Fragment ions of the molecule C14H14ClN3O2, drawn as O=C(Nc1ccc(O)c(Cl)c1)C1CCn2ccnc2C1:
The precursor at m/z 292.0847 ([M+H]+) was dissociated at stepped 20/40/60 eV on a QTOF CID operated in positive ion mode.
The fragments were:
```
81.045 5 <C4H5N2+>
106.053 18 <C6H6N2+>
119.060 15 <C7H7N2+>
121.076 100 <C7H9N2+>
149.072 3 <C8H9N2O+>
292.085 85 <C14H15ClN3O2+>
```
Ion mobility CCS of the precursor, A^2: 170.2
